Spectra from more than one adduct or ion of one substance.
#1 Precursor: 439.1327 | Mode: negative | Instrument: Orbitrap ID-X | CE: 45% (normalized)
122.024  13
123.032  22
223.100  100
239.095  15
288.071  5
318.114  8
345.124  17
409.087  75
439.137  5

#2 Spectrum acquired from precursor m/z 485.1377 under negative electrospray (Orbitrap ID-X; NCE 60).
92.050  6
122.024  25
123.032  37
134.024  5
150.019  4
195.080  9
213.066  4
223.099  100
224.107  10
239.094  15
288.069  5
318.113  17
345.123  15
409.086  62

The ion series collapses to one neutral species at 440.1400 from 439.1327 as [M-H]-, 440.1395 from 485.1377 as [M+HCOO]-.
Identify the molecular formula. C23H24N2O5S. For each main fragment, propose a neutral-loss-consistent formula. from the [M+HCOO]- precursor, 409.086 C21H17N2O5S-, 288.069 C15H14NO3S-, 224.107 C15H14NO-, 134.024 C7H4NO2-, 92.050 C6H6N-. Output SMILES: COc1ccc(OC)c(NS(=O)(=O)c2ccc(NC(=O)CCc3ccccc3)cc2)c1. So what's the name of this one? N-[4-[(2,5-dimethoxyphenyl)sulfamoyl]phenyl]-3-phenylpropanamide.
